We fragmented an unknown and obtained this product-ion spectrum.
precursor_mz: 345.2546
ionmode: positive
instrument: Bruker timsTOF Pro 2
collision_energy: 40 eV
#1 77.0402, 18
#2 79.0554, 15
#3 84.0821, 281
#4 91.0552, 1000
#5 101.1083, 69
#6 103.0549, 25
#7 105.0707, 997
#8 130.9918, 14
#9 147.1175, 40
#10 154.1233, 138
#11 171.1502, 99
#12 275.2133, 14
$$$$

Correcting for [M+H]+, the parent compound comes out at 345.2546 - 1.0073 = 344.2473 Da.
There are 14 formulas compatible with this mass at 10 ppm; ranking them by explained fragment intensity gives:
C21H32N2O2 +2.7 ppm, 99%
C14H29FN8O +7.2 ppm, 99%
C14H32N8S +0.8 ppm, 98%
C16H30F2N6 -7.8 ppm, 97%
C21H32N2O2 or C14H29FN8O? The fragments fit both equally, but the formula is C21H32N2O2 (+2.7 ppm, RDBE 7).
Peak-by-peak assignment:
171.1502 C9H19N2O+, loss of C12H14O
154.1233 C9H16NO+, loss of C12H17NO
147.1175 C11H15+, loss of C10H18N2O2
101.1083 C5H13N2+, loss of C16H20O2
91.0552 C7H7+, loss of C14H26N2O2; benzyl/tropylium
84.0821 C5H10N+, loss of C16H23NO2; tetrahydropyridinium (piperidine type)
Pieces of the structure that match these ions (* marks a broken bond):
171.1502 *NC1CCN(C(=O)C(C)C)CC1
154.1233 *C1CCN(C(=O)C(C)C)CC1
147.1175 *C(c1ccccc1)C(C)CC
101.1083 *NC1CCN(*)CC1
Identity: 3-methyl-N-[1-(2-methylpropanoyl)piperidin-4-yl]-2-phenylpentanamide, C21H32N2O2, structure CCC(C)C(C(=O)NC1CCN(C(=O)C(C)C)CC1)c1ccccc1.
